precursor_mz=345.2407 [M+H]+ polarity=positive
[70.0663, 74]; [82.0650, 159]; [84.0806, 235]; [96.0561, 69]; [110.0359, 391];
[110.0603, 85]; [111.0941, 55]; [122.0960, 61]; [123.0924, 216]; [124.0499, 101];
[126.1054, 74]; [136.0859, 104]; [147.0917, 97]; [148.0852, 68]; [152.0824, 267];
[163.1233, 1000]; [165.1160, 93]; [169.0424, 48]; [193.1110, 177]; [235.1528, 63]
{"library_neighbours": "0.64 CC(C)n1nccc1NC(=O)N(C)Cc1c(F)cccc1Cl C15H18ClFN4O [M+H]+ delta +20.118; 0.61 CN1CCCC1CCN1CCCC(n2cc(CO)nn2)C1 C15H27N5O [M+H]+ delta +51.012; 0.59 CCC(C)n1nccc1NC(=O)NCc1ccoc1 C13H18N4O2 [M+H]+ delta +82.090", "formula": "C18H28N6O", "precursor_ion": "C18H29N6O+", "fragments": "163.1233 C10H15N2+; 152.0824 C7H10N3O+; 110.0359 C4H4N3O+", "groups": "amide, tertiary amine, pyrrolidine, pyrazole", "name": "N-[1-(propan-2-yl)-1H-pyrazol-5-yl]-2-[2-(1,3,5-trimethyl-1H-pyrazol-4-yl)pyrrolidin-1-yl]acetamide", "smiles": "c1(C)nn(C)c(C)c1C1CCCN1CC(=O)Nc1ccnn1C(C)C", "instrument": "Bruker timsTOF Pro 2", "collision_energy": "40 eV", "ccs": "187.5"}
